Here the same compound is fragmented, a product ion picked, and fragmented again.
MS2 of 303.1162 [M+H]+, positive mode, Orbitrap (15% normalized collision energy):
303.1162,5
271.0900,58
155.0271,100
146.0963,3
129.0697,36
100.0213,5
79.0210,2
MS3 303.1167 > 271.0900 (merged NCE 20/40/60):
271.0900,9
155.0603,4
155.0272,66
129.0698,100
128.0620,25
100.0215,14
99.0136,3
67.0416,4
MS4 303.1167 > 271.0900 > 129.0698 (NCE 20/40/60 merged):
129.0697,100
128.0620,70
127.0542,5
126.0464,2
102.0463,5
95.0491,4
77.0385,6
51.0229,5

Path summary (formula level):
C16H19N2O2S+ -(CH4O)-> C15H15N2OS+ -(C5H6N2OS)-> C10H9+
formula: C16H18N2O2S
smiles: O(C)C1(CNC(=O)Nc2cccs2)Cc2ccccc2C1
